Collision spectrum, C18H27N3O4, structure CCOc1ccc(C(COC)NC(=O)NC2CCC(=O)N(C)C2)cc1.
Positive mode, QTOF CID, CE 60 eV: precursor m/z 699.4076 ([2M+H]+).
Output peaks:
179.1074, 1.000
172.1089, 0.079
164.1085, 0.035
155.0828, 0.068
151.0760, 0.021
149.0976, 0.022
147.0814, 0.496
141.0664, 0.032
129.1031, 0.119
121.0655, 0.024
119.0866, 0.063
119.0502, 0.167
112.0765, 0.054
91.0549, 0.259
